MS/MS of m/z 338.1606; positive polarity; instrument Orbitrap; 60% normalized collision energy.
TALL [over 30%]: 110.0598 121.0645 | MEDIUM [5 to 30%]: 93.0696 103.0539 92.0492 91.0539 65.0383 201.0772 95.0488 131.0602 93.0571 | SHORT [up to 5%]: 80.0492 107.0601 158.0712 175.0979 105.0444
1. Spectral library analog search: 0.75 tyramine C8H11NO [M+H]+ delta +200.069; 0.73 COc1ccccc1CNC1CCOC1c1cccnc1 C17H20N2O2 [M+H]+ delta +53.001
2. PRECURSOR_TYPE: [M+H]+
3. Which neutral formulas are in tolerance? C18H19N5O2 (-1.6 ppm), C10H21ClFN9O (-2.5 ppm), C15H28FNO2S2 (-3.6 ppm), C11H24FN7S2 (+4.3 ppm); 19 CHNOPSFCl formulas within 5 ppm
4. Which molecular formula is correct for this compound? C18H19N5O2
5. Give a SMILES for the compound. O=C(NCCc1ccc(O)cc1)Nc1ccn(Cc2ccccn2)n1
